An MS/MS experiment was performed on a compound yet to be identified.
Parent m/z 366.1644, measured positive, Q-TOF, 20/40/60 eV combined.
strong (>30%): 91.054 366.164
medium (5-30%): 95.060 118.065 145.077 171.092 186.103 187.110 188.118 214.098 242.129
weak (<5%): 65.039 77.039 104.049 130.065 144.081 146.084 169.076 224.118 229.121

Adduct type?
[M+H]+
Which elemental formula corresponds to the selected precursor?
C21H24N3OS+
Main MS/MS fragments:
242.129 C14H16N3O+, 214.098 C12H12N3O+, 188.118 C11H14N3+, 186.103 C11H12N3+, 91.054 C7H7+
If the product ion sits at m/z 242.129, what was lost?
C7H8S
Write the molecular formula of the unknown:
C21H23N3OS
Calc. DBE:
12
Which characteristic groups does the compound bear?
amide, thioether, benzene ring, pyrazole
Canonical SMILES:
Cc1nn(-c2ccccc2)c(C)c1NC(=O)CCSCc1ccccc1
